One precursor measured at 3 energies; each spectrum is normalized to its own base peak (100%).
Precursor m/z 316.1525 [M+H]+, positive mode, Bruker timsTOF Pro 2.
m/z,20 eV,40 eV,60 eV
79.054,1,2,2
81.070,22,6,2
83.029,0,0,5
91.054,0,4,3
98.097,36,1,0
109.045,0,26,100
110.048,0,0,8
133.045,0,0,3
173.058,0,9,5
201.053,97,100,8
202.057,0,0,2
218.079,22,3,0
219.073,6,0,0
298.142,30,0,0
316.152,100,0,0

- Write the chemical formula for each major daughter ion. 298.142 C16H19F3NO+, 218.079 C10H11F3NO+, 201.053 C10H8F3O+, 98.097 C6H12N+, 81.070 C6H9+
- Molecular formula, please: C16H20F3NO2
- SMILES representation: O=C(NC1CCCC1CO)c1ccc(CCC(F)(F)F)cc1
